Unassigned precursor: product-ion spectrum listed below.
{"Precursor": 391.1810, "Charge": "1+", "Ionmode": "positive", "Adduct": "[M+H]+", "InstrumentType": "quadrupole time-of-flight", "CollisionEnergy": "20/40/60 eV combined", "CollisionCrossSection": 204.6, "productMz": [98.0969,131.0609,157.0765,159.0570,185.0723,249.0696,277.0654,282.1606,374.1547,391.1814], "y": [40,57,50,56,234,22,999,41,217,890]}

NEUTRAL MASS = 390.1726
PRECURSOR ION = C19H27N4O3S+
FRAGMENTS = 374.1547 C19H24N3O3S+; 282.1606 C17H20N3O+; 277.0654 C13H13N2O3S+; 185.0723 C11H9N2O+; 159.0570 C9H7N2O+; 157.0765 C10H9N2+; 131.0609 C8H7N2+; 98.0969 C6H12N+
NEUTRAL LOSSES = H3N (ammonia) to 374.1547
FORMULA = C19H26N4O3S
SMILES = Cc1nc2cc(C(=O)N3CCCCC3CN)ccc2n1C1CCS(=O)(=O)C1
